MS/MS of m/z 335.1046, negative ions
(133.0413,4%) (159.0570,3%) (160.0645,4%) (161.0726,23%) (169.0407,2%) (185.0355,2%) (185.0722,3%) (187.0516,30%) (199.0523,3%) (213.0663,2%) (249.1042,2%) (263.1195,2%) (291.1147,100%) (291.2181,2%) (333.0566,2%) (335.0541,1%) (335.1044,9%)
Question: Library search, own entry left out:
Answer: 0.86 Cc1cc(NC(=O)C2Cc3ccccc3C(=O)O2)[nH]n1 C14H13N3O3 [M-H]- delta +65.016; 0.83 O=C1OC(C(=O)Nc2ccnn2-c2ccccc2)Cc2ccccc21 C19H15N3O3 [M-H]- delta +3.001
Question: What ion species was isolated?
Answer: [M-H]-
Question: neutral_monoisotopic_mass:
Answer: 336.1110
Question: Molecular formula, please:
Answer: C19H16N2O4
Question: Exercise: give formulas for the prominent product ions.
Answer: 291.1147 C18H15N2O2-; 199.0523 C11H7N2O2-; 187.0516 C10H7N2O2-; 161.0726 C9H9N2O-; 160.0645 C9H8N2O-; 159.0570 C9H7N2O-; 133.0413 C7H5N2O-
Question: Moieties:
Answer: lactone, amide, lactam, benzene ring
Question: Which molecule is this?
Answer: 1-oxo-N-(2-oxo-1,2,3,4-tetrahydroquinolin-6-yl)-3,4-dihydro-1H-2-benzopyran-3-carboxamide
Question: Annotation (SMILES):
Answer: O=C1CCc2cc(NC(=O)C3Cc4ccccc4C(=O)O3)ccc2N1
Question: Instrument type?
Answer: Bruker timsTOF Pro 2
Question: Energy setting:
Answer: stepped 20/40/60 eV
Question: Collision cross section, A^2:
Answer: 183.0
